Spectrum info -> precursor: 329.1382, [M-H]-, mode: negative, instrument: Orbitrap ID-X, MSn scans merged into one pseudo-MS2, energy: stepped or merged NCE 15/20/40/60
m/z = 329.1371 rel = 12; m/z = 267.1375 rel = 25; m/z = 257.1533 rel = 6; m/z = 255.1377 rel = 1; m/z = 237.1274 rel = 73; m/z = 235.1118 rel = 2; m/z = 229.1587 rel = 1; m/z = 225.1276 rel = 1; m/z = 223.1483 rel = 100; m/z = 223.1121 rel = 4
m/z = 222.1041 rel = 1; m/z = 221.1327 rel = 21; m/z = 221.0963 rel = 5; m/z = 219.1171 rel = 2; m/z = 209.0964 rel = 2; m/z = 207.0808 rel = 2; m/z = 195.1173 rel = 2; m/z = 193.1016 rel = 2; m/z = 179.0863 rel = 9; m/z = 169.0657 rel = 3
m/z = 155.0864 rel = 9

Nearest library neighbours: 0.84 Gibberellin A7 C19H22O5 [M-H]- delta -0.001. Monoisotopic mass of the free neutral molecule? 330.1467. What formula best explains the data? C19H22O5. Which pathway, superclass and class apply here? Terpenoids / Diterpenoids / Gibberellins. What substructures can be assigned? carboxylic acid; lactone; alcohol. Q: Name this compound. 13-Deoxy-Isogibberellic acid. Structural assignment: C=C1CC23CC1CCC2C1=CC2OC(=O)C(C)(C2O)C1C3C(=O)O. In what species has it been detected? Spinacia oleracea.
